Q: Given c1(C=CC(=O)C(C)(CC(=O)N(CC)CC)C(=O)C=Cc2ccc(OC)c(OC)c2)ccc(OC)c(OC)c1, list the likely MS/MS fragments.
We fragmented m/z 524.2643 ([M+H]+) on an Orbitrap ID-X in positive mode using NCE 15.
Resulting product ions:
strong (>30%): 191.0705 [C11H11O3+]
medium (5-30%): 224.1286 [C12H18NO3+]
